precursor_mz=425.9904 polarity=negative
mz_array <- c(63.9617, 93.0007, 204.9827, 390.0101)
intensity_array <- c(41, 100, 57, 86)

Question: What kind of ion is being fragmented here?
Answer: [M+Cl]-
Question: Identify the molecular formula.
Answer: C14H12ClF2N3O4S
Question: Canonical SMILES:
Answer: CCS(=O)(=O)c1ncc(Cl)c(C(=O)Nc2ccc(OC(F)F)cc2)n1
Question: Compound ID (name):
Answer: 5-chloro-N-[4-(difluoromethoxy)phenyl]-2-(ethylsulfonyl)pyrimidine-4-carboxamide
Question: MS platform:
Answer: Orbitrap ID-X
Question: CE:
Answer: NCE 15/20/60 merged
